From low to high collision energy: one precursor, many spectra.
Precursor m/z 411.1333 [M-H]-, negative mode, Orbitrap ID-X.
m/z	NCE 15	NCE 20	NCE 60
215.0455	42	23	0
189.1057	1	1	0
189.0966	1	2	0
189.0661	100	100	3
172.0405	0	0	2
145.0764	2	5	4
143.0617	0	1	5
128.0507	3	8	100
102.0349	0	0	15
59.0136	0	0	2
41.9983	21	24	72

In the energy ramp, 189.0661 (C10H9N2O2-) starts as the base peak and 128.0507 (C9H6N-) ends as it.
FRAGMENTS	215.0455 C11H7N2O3-, 189.0661 C10H9N2O2-, 128.0507 C9H6N-, 102.0349 C7H4N-, 41.9983 CNO-
FORMULA	C25H20N2O4
SMILES	c1cccc2c1-c1ccccc1C2COC(=O)NC(CC(=O)O)c1ccc(C#N)cc1
